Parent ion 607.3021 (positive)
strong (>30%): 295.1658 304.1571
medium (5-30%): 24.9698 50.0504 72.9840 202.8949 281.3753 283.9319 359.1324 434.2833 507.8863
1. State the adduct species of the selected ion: [2M+H]+
2. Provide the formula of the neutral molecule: C17H21NO4
3. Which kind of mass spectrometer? Bruker timsTOF Pro 2
4. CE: 40 eV
5. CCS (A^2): 229.9
